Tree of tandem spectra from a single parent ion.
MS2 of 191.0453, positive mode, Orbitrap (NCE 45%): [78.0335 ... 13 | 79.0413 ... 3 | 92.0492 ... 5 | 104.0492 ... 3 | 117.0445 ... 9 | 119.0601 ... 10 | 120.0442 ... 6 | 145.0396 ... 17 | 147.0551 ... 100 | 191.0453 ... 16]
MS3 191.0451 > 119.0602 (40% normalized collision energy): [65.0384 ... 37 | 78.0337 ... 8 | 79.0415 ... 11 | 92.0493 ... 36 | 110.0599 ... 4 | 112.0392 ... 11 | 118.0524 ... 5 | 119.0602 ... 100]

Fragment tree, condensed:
C9H7N2O3+ -(C2O3)-> C7H7N2+
1. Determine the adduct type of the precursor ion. [M+H]+
2. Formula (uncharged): C9H6N2O3
3. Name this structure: 4-HYDROXY-1,6-NAPHTHYRIDINE-3-CARBOXYLIC ACID
4. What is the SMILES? O=C(O)c1c[nH]c2ccncc2c1=O
